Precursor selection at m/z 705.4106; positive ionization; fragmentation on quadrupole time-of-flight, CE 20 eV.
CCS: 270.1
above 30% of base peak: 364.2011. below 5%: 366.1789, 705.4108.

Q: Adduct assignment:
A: [2M+Na]+
Q: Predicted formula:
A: C20H27N3O2
